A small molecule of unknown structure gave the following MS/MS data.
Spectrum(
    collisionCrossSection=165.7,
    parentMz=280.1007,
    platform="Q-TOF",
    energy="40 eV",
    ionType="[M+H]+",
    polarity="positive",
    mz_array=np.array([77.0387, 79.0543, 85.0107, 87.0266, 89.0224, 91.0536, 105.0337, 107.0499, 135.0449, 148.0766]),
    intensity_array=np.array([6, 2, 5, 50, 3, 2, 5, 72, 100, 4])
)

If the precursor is [M+H]+, then M = 280.1007 - 1.0073 = 279.0934 Da.
Accurate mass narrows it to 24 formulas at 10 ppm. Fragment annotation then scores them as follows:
C14H17NO3S +1.8 ppm, 100%
C11H18FNO4S -2.3 ppm, 98%
C8H18N5O2PS +5.5 ppm, 100%
C7H14FN7O2S +7.4 ppm, 100%
Fragment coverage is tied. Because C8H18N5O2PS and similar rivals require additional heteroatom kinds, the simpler C14H17NO3S is chosen (+1.8 ppm; RDBE 7).
Peak-by-peak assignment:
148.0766 C9H10NO+, loss of C5H8O2S
135.0449 C8H7O2+, loss of C6H11NOS
107.0499 C7H7O+, loss of C7H11NO2S
105.0337 C7H5O+, loss of C7H13NO2S; benzoyl
87.0266 C4H7S+, loss of C10H11NO3
85.0107 C4H5S+, loss of C10H13NO3
77.0387 C6H5+, loss of C8H13NO3S; phenyl
Bond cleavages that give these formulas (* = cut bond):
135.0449 *Cc1ccc(C(=O)O)cc1
107.0499 *C(=O)c1ccc(*)cc1
105.0337 *C(=O)c1ccc(*)cc1
87.0266 *C1CCSC1
Identified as 4-{[N-methyl-1-(thiolan-3-yl)formamido]methyl}benzoic acid (C14H17NO3S); SMILES: c1cc(C(=O)O)ccc1CN(C)C(=O)C1CCSC1
